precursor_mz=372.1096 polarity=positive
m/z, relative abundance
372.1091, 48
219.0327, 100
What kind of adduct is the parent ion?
[M+H]+
MONOISOTOPIC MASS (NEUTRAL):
371.1012
Elemental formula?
C17H17ClF3N3O
Formula, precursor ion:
C17H18ClF3N3O+
What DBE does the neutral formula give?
9
Annotated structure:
Cc1cn(-c2ccccc2Cl)nc1C(=O)N1CCCC(C(F)(F)F)C1
Instrument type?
Bruker timsTOF Pro 2
Collision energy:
20 eV
CCS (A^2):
177.8
